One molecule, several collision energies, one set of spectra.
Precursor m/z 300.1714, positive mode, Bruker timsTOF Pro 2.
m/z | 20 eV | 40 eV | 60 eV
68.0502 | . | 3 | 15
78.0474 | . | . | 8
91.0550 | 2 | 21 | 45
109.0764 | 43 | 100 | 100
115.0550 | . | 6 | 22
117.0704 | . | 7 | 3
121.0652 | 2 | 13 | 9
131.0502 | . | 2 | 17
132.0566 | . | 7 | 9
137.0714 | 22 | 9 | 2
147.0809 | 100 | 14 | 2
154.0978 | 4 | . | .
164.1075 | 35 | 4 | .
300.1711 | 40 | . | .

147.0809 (C10H11O+) dominates at low energy and 109.0764 (C6H9N2+) at high energy.
Which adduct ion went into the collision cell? [M+H]+. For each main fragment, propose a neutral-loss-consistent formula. 164.1075 C10H14NO+, 147.0809 C10H11O+, 137.0714 C7H9N2O+, 131.0502 C9H7O+, 121.0652 C8H9O+, 115.0550 C9H7+, 109.0764 C6H9N2+, 91.0550 C7H7+. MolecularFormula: C17H21N3O2. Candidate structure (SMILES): COc1cccc(C2CC2NC(=O)Cc2c(C)n[nH]c2C)c1.
